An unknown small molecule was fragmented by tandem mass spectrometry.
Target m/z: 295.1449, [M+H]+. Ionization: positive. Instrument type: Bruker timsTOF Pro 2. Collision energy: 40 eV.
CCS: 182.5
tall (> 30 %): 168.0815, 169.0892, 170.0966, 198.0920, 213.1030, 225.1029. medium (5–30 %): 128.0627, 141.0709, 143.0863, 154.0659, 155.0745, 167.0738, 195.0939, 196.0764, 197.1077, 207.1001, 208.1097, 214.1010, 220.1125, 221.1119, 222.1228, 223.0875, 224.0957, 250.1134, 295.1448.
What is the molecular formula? C18H18N2O2
Molecular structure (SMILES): Cc1cccc(-c2cncc(C(=O)NC3C4COCC43)c2)c1
